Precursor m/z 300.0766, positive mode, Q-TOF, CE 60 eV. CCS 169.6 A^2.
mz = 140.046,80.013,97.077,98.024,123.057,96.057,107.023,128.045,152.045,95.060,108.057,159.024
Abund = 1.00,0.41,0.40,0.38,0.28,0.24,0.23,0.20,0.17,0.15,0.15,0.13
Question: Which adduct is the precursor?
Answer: [M+H]+
Question: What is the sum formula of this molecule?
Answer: C10H13N5O4S
Question: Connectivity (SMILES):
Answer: CCn1cc(S(=O)(=O)Nc2cc(C(=O)O)n(C)n2)cn1
